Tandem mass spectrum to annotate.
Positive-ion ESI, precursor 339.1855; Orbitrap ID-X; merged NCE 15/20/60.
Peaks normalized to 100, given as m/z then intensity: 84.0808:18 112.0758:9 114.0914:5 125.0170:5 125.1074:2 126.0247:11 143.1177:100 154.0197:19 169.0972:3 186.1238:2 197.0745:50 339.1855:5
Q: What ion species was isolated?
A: [M+H]+
Q: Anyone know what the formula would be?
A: C16H26N4O2S
Q: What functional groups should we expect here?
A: amide, urea, piperidine, thiazole
Q: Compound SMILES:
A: CNC(=O)C1CCCN(C(=O)Nc2sc(C)nc2CC(C)C)C1
